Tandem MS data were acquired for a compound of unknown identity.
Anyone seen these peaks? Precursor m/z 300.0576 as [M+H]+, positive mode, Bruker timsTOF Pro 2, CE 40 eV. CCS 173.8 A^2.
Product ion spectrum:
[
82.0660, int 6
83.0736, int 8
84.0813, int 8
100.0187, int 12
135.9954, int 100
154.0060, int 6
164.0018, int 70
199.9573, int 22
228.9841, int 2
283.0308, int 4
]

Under [M+H]+, neutral M equals 300.0576 - 1.0073 = 299.0503 Da.
Taking C12H14ClN3O2S from the 54 candidates at 10 ppm (+2.7 ppm error, RDBE 7).
Diagnostic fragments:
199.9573 C7H3ClNO2S+, loss of C5H12N2
135.9954 C7H3ClN+, loss of C5H12N2O2S
100.0187 C7H2N+, loss of C5H13ClN2O2S
84.0813 C5H10N+, loss of C7H5ClN2O2S
83.0736 C5H9N+, loss of C7H6ClN2O2S
For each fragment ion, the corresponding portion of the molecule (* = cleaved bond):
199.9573 *S(=O)(=O)c1ccc(C#N)c(Cl)c1
135.9954 *c1ccc(C#N)c(Cl)c1
100.0187 *c1ccc(C#N)c(*)c1
83.0736 *CC1CCCN1*
The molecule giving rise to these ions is C1CCN(S(=O)(=O)c2ccc(C#N)c(Cl)c2)C1CN (C12H14ClN3O2S).
